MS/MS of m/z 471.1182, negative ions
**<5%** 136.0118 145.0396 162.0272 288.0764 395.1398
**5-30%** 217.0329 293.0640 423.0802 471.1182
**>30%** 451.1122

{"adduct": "[M-H]-", "formula": "C22H16F4N6O2", "name": "Fluzoparib", "smiles": "O=C(c1cc(Cc2n[nH]c(=O)c3ccccc23)ccc1F)N1CCn2nc(C(F)(F)F)nc2C1", "instrument": "Orbitrap ID-X", "collision_energy": "NCE 20%"}
